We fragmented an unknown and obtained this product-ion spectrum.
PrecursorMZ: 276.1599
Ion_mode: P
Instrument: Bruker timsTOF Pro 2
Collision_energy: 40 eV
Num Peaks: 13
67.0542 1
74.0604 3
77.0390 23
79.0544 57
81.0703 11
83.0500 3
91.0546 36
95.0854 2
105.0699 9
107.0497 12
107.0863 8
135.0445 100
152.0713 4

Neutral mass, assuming [M+H]+: 276.1599 - 1.0073 = 275.1526 Da.
Considering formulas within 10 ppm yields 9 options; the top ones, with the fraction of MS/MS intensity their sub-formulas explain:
C9H21N7OS -0.7 ppm, 63%
C16H21NO3 +1.7 ppm, 100%
C11H22ClN5O +4.9 ppm, 70%
C10H22N5O2P +5.5 ppm, 63%
C9H18FN7O2 +7.4 ppm, 63%
We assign C16H21NO3, which fits the MS/MS peaks best (+1.7 ppm; RDBE = 7).
Taking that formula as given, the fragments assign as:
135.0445 C8H7O2+, loss of C8H15NO
107.0497 C7H7O+, loss of C9H15NO2
91.0546 C7H7+, loss of C9H15NO3
79.0544 C6H7+, loss of C10H15NO3
77.0390 C6H5+, loss of C10H17NO3; phenyl
Substructures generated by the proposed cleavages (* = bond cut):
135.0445 *C(=O)c1cc(C)ccc1O
107.0497 *c1cc(C)ccc1O
91.0546 *c1ccc(C)cc1*
Identification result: N-(2-cyclopropyloxan-4-yl)-2-hydroxy-5-methylbenzamide (C16H21NO3) with SMILES Cc1ccc(O)c(C(=O)NC2CCOC(C3CC3)C2)c1.
